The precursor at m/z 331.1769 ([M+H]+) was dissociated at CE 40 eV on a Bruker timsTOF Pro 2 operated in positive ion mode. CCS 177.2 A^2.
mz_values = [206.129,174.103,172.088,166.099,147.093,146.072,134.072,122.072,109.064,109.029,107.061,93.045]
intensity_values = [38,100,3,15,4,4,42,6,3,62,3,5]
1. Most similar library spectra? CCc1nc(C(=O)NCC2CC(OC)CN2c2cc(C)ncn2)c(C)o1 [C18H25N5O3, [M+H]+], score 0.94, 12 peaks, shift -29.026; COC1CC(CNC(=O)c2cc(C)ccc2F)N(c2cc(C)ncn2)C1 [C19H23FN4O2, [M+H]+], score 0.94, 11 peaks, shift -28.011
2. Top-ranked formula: C17H22N4O3
3. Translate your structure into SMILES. n1cnc(N2CC(OC)CC2CNC(=O)c2occc2C)cc1C
